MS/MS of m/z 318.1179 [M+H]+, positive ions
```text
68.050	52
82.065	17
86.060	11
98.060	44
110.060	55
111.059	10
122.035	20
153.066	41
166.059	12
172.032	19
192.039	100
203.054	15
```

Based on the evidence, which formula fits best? C12H14F3N5O2. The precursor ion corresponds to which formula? C12H15F3N5O2+. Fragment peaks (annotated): 192.039 C6H5F3N3O+; 172.032 C6H4F2N3O+; 153.066 C7H9N2O2+; 122.035 C5H4N3O+; 110.060 C6H8NO+; 98.060 C5H8NO+; 82.065 C5H8N+; 68.050 C4H6N+. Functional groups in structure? urea, pyrazole, trifluoromethyl. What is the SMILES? Cc1noc(C)c1CNC(=O)Nc1cnn(CC(F)(F)F)c1. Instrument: Bruker timsTOF Pro 2. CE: 40 eV. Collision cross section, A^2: 170.7.
